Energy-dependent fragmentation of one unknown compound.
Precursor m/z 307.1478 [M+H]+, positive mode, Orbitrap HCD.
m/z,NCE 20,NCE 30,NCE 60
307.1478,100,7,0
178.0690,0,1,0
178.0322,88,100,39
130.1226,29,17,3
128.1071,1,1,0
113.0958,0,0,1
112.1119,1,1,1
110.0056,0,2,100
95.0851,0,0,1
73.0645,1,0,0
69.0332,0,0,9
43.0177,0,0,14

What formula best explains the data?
C16H22N2O2S
SMILES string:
Cc1oc(-c2cccs2)nc1CN1CCCC(CCO)C1
